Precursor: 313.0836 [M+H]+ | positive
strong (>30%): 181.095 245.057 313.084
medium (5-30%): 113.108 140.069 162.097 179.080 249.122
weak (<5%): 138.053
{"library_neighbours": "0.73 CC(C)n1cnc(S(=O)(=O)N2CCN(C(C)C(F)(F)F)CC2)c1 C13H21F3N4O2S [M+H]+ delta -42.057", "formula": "C11H15F3N2O3S", "smiles": "CC(N1CCN(S(=O)(=O)c2ccco2)CC1)C(F)(F)F", "instrument": "Bruker timsTOF Pro 2", "collision_energy": "20 eV", "ccs": "158.4"}
